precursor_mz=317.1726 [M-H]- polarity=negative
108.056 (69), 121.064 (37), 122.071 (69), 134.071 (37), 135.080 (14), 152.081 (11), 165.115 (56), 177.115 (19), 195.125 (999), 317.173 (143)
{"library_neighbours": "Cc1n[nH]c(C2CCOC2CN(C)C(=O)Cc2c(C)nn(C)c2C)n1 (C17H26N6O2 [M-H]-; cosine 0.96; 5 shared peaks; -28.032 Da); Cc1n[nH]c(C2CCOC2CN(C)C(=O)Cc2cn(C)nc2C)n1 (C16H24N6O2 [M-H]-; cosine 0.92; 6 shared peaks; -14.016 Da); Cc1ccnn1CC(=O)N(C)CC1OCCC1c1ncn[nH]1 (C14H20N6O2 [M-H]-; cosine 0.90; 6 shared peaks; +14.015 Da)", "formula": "C15H22N6O2", "fragments": "195.125 C9H15N4O-, 165.115 C8H13N4-, 134.071 C7H8N3-, 122.071 C6H8N3-, 108.056 C5H6N3-", "groups": "amide; pyrazole", "smiles": "Cc1n[nH]c(C2CCOC2CN(C)C(=O)Cn2nccc2C)n1", "instrument": "Bruker timsTOF Pro 2", "collision_energy": "stepped 20/40/60 eV", "ccs": "199.2"}
